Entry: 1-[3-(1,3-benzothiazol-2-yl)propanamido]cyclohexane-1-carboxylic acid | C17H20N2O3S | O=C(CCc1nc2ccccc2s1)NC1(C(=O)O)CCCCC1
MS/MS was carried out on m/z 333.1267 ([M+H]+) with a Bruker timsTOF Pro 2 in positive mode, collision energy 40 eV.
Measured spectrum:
big peaks (over 30%): 148.022, 162.038, 190.033
mid-size peaks (5 to 30%): 192.030
small peaks (up to 5%): 98.097, 189.049
Collision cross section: 178.0
